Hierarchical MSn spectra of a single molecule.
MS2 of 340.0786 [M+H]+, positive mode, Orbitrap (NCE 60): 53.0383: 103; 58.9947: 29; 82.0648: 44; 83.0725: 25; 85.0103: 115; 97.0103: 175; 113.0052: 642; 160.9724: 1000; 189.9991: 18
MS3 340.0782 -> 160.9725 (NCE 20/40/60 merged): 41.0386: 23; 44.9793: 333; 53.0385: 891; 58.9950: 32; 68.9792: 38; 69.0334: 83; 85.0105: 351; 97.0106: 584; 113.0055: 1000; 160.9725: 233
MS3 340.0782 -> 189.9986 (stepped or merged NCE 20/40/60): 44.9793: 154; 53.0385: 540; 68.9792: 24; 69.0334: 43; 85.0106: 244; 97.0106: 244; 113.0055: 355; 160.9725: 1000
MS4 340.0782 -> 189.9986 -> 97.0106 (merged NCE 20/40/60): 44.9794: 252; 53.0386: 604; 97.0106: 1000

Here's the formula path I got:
C14H18N3O3S2+ -(C9H13N3O)-> C5H5O2S2+
C14H18N3O3S2+ -(C8H10N2O)-> C6H8NO2S2+ -(CH3NO2S)-> C5H5S+
Molecular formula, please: C14H17N3O3S2
Structure, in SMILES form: Cc1ccc(S(=O)(=O)N2CCCC(Oc3ncccn3)C2)s1
